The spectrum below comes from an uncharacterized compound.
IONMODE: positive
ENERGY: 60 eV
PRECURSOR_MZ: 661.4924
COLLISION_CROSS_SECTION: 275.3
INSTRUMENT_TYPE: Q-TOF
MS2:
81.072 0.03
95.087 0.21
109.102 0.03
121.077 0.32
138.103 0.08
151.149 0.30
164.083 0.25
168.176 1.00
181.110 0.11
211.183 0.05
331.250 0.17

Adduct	[2M+H]+
Neutral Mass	330.2420
Precursor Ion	C38H61N8O2+
Fragments	331.250 C19H31N4O+, 181.110 C8H13N4O+, 168.176 C11H22N+, 164.083 C8H10N3O+, 151.149 C11H19+, 138.103 C7H12N3+, 121.077 C7H9N2+, 95.087 C7H11+
Formula	C19H30N4O
Rdbe	7
Groups	urea; pyrazole
Smiles	O=C(NC1CCC2(CCCCC2)CC1)NC1CCc2cn[nH]c2C1
